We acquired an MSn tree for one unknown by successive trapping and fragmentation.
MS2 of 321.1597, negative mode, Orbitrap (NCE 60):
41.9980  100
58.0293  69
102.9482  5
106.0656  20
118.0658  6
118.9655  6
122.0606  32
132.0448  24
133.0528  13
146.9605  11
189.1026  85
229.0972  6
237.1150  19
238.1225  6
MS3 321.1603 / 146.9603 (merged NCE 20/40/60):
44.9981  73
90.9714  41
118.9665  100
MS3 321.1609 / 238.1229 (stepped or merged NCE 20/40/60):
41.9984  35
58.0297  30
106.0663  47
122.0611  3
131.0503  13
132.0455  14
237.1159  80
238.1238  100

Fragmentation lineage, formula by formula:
C20H21N2O2-, minus C4H5NO gives C16H16NO-
- What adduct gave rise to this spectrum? [M-H]-
- Give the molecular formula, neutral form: C20H22N2O2
- Structure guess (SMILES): O=C(CCc1ccccc1)Nc1ccc(CC(=O)NC2CC2)cc1
